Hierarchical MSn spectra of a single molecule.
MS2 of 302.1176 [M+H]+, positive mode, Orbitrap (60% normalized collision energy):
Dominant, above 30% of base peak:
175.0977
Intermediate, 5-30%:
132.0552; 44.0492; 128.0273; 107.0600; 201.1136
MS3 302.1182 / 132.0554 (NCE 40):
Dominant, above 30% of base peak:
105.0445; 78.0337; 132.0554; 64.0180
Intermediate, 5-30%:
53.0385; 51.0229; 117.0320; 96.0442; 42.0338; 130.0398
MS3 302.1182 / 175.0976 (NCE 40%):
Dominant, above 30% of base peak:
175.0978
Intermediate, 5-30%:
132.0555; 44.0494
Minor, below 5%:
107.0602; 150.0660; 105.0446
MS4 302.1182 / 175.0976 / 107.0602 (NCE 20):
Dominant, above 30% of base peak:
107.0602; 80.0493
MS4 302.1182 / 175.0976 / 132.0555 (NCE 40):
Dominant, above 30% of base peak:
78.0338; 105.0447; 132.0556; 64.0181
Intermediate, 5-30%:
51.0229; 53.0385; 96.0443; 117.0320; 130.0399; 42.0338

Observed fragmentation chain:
C13H16N7S+, minus C6H10N4S gives C7H6N3+
C13H16N7S+, minus C4H5N3S gives C9H11N4+, minus C2H5N gives C7H6N3+
{"formula": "C13H15N7S", "smiles": "Cn1ccc2c(N3CCN(c4cnsn4)CC3)ncnc21", "name": "1-{7-methyl-7H-pyrrolo[2,3-d]pyrimidin-4-yl}-4-(1,2,5-thiadiazol-3-yl)piperazine"}
